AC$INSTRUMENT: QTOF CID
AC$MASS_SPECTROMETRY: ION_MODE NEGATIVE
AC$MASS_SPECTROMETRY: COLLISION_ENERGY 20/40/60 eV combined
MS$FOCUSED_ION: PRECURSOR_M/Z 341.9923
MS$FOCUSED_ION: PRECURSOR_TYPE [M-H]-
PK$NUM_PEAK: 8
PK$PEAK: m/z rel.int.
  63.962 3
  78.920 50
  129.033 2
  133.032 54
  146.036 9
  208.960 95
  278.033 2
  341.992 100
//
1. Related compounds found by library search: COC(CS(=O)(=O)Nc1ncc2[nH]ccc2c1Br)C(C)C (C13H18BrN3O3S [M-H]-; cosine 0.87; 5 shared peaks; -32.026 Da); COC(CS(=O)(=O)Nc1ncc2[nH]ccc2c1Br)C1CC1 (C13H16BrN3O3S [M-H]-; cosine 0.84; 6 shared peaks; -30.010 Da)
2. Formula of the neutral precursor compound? C12H14BrN3O2S
3. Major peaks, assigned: 133.032 C5H9O2S-, 78.920 Br-, 63.962 O2S-
4. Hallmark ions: 78.920 = bromide
5. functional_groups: sulfonamide, pyridine, aryl bromide
6. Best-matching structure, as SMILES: C=CCCCS(=O)(=O)Nc1ncc2[nH]ccc2c1Br
